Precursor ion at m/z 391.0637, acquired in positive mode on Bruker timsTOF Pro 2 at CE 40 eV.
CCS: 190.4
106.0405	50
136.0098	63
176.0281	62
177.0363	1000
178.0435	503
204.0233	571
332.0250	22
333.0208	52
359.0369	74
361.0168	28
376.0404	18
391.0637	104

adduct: [M+H]+
formula: C17H15ClN4O3S
neutral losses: CH4O (methanol) to 359.0369
groups: amide; methoxy; benzene ring; thiazole; pyrimidine; aryl chloride
smiles: COc1cc(OC)c(NC(=O)c2sc(-c3ncccn3)nc2C)cc1Cl
